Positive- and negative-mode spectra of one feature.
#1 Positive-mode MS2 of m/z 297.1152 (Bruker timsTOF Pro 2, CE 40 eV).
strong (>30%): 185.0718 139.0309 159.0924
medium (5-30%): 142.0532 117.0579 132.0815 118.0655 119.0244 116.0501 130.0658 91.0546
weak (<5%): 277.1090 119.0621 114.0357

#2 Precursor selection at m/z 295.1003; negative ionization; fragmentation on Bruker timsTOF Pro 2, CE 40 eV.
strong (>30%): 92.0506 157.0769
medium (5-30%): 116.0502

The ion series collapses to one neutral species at 296.1079 from 297.1152 as [M+H]+, 296.1076 from 295.1003 as [M-H]-.
Formula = C16H13FN4O
Fragments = from the [M+H]+ precursor, 277.1090 C16H13N4O+; 185.0718 C11H9N2O+; 139.0309 C6H4FN2O+; 119.0244 C6H3N2O+
Smiles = c1cccc(-n2nc(C(=O)Nc3ccc(F)nc3)cc2C)c1
